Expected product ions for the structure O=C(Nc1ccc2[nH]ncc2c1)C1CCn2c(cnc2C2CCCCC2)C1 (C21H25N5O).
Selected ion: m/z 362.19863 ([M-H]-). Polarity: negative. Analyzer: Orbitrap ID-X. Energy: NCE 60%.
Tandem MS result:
strong (>30%): 132.05606 [C7H6N3-] 67.01835 [C4H3O-]
medium (5-30%): 175.12315 [C11H15N2-] 131.04825 [C7H5N3-] 105.04523 [C6H5N2-]
weak (<5%): 362.20099 203.15436 [C13H19N2-] 158.03532 [C8H4N3O-] 104.04998 [C7H6N-] 103.04226 [C7H5N-]
